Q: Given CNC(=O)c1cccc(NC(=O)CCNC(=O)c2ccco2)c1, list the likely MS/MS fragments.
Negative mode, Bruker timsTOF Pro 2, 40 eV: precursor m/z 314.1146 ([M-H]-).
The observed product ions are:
92.0514 : 18
146.0616 : 5
149.0724 : 100
203.0831 : 4
